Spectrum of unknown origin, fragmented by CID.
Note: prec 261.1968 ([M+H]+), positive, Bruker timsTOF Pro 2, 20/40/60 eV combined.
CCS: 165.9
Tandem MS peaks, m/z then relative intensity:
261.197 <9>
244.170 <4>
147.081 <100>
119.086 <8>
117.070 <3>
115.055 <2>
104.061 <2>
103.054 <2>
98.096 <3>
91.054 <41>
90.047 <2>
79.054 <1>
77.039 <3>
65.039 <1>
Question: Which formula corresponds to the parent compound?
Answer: C16H24N2O
Question: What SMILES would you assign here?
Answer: CCCc1ccc(C(=O)N2CCC(N)CC2C)cc1
Question: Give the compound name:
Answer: 2-methyl-1-(4-propylbenzoyl)piperidin-4-amine
